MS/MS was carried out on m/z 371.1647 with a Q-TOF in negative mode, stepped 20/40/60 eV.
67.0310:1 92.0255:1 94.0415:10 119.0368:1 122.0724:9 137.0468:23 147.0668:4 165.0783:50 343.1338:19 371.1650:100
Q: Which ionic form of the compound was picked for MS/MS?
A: [M-H]-
Q: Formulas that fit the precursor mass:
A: C20H25ClN4O (+0.8 ppm), C23H26F2S (-0.9 ppm), C16H26FN4O3P (-1.8 ppm), C14H29FN2O6S (-2.8 ppm), C13H27F2N4O4P (-4.9 ppm); 77 CHNOPSFCl formulas within 10 ppm
Q: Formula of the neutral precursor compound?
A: C20H25ClN4O
Q: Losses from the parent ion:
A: C2H4 (ethylene) to 343.1338
Q: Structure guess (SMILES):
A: O=C(NC1CCCCCC1c1ccc(Cl)cc1)c1cnn2c1NCCC2
